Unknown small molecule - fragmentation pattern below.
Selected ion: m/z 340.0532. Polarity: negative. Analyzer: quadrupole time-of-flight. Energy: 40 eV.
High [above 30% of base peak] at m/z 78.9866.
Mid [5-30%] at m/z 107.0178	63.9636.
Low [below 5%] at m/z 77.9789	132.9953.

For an [M-H]- ion, the uncharged species has mass 340.0532 + 1.0073 = 341.0605 Da.
Accurate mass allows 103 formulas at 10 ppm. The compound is C14H16ClN3O3S (+1.1 ppm, 8 rings plus double bonds).
Can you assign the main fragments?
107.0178 C3H7O2S-, loss of C11H8ClN3O
78.9866 CH3O2S-, loss of C13H12ClN3O
63.9636 O2S-, loss of C14H15ClN3O
Our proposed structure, CCS(=O)(=O)CC(=O)Nc1cc(C)nn1-c1cccc(Cl)c1, matches the formula C14H16ClN3O3S.
